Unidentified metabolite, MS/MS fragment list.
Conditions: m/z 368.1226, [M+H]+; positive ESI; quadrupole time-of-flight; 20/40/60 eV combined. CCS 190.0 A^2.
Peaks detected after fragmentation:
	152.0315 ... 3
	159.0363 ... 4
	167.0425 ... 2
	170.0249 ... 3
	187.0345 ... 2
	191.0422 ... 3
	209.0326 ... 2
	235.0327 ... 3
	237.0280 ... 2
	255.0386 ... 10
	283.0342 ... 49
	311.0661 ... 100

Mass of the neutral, [M+H]+ basis: 368.1226 - 1.0073 = 367.1153 Da
Elemental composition C17H16F3N3O3 (+2.6 ppm, RDBE 10), picked from 105 formulas within 10 ppm.
The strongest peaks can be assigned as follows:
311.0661 C14H10F3N2O3+, loss of C3H7N
283.0342 C12H6F3N2O3+, loss of C5H11N
255.0386 C11H6F3N2O2+, loss of C6H11NO
191.0422 C7H6F3N2O+, loss of C10H11NO2
159.0363 C6H5F2N2O+, loss of C11H12FNO2
Structural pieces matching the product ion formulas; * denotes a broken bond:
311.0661 *C(=O)c1ccc(-n2ncc(C(=O)OCC)c2C(F)(F)F)cc1
283.0342 *OC(=O)c1cnn(-c2ccc(C(*)=O)cc2)c1C(F)(F)F
255.0386 *OC(=O)c1cnn(-c2ccc(*)cc2)c1C(F)(F)F
The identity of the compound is CCOC(=O)c1cnn(-c2ccc(C(=O)NC3CC3)cc2)c1C(F)(F)F, formula C17H16F3N3O3.
